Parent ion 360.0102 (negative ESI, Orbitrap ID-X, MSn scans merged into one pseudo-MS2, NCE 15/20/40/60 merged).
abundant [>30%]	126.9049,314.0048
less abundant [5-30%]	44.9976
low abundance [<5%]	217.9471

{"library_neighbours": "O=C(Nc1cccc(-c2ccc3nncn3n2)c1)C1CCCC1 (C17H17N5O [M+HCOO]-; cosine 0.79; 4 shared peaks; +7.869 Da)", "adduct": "[M+HCOO]-", "formula": "C12H14INO", "fragments": "314.0048 C12H13INO-, 126.9049 I-", "neutral_losses": "CH2O2 (formic acid from the adduct) to 314.0048", "diagnostic_ions": "126.9049 = iodide", "groups": "amide, benzene ring", "smiles": "O=C(Nc1ccc(I)cc1)C1CCCC1", "name": "N-(4-iodophenyl)cyclopentanecarboxamide"}
